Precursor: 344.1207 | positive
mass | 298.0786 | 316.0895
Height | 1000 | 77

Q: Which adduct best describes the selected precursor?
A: [M+H]+
Q: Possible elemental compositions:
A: C18H15F2N3O2 (+0.6 ppm), C14H27Cl2NO2S (-1.6 ppm), C13H13N9O3 (-2.1 ppm), C15H19ClF5N (+2.3 ppm); 38 CHNOPSFCl formulas within 5 ppm
Q: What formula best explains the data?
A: C18H15F2N3O2
Q: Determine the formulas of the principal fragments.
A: 316.0895 C16H12F2N3O2+; 298.0786 C16H10F2N3O+
Q: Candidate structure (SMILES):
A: n1c(C)ccc2c(Nc3ccc(F)c(F)c3)c(C(=O)OCC)cnc12
Q: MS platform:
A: Orbitrap ID-X
Q: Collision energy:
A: 45% (normalized)
